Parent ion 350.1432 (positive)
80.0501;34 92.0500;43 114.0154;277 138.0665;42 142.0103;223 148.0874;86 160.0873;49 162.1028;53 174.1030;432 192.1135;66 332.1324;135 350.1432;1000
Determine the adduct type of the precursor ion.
[M+H]+
Anyone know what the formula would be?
C16H17F2N5O2
What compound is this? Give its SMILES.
O=C(NCC1CCC(c2nc(C3CC3)n[nH]2)O1)c1ncc(F)cc1F
MS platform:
Bruker timsTOF Pro 2
CE:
20/40/60 eV combined
Collision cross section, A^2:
176.9
